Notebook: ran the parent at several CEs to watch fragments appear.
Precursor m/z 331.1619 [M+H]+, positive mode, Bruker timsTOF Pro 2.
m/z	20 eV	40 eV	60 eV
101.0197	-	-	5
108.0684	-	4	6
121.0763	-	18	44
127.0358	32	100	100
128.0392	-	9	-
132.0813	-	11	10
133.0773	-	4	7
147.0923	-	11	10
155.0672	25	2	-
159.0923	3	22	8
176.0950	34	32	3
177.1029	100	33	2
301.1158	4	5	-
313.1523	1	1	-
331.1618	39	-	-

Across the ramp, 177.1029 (C10H13N2O+) is the base peak at the low end and 127.0358 (C7H5F2+) at the high end.
{"formula": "C19H20F2N2O", "smiles": "CCC(Nc1ccc2c(c1)CCCC(=O)N2)c1cc(F)ccc1F"}
